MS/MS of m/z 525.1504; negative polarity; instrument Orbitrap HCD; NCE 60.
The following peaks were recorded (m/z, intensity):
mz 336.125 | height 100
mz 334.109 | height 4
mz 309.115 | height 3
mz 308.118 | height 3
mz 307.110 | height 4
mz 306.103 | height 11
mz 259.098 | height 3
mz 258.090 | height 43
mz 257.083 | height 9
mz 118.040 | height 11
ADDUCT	[M-H]-
NEUTRAL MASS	526.1576
PRECURSOR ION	C31H21N6OS-
FORMULA	C31H22N6OS
NAME	MAT2A inhibitor
SMILES	Cc1nc2ccc(-c3c(Nc4ccccn4)[nH]c4c(-c5ccccc5)c(-c5ccccc5)nn4c3=O)cc2s1
